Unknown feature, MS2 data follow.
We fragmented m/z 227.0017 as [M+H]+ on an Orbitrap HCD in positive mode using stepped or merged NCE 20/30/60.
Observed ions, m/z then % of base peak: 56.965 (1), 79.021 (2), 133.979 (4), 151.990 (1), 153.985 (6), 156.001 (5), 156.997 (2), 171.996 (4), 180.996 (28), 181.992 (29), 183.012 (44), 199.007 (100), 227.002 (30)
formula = C9H4ClFN2O2
smiles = O=C(O)c1ncc2cc(Cl)c(F)cc2n1
